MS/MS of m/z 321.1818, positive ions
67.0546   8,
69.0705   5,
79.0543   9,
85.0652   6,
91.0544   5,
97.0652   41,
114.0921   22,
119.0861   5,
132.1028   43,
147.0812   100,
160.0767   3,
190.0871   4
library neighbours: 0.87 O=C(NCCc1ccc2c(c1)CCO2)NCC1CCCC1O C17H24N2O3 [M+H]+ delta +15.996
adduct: [M+H]+
candidate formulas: C17H24N2O4 (+2.9 ppm), C15H29FN2S2 (-3.4 ppm), C17H24F4O (-5.6 ppm), C16H27F2O2P (+8.9 ppm); 27 CHNOPSFCl formulas within 10 ppm
formula: C17H24N2O4
smiles: O=C(NCCc1ccc2c(c1)CCO2)NCC1(CO)CCOC1
instrument: Bruker timsTOF Pro 2
collision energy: 40 eV
ccs: 169.6
